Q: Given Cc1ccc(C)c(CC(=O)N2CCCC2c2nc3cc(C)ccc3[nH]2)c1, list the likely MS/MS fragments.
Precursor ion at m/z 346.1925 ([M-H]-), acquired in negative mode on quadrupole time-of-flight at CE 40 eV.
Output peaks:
| m/z | rel. int. | ion |
|---|---|---|
| 131.0618 | 257 | C8H7N2- |
| 172.0868 | 96 | C10H10N3- |
| 200.1193 | 999 | C12H14N3- |
